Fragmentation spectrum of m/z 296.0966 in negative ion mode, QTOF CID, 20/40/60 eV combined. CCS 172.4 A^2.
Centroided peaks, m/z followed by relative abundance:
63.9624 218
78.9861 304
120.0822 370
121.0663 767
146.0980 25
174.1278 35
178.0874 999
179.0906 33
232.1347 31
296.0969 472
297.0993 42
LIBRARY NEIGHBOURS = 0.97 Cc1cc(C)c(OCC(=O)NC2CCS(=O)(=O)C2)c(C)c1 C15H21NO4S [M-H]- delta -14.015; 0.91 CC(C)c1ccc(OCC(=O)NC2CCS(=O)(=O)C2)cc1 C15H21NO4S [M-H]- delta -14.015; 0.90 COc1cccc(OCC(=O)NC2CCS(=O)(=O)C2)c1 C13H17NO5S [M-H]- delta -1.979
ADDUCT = [M-H]-
CANDIDATE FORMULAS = C12H13F2N5O2 (+0.5 ppm), C14H19NO4S (+1.3 ppm), C15H12FN5O (+4.3 ppm), C15H20FNS2 (+5.9 ppm); 32 CHNOPSFCl formulas within 10 ppm
FORMULA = C14H19NO4S
NEUTRAL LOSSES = O2S (sulfur dioxide) to 232.1347
SMILES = Cc1ccc(OCC(=O)NC2CCS(=O)(=O)C2)c(C)c1
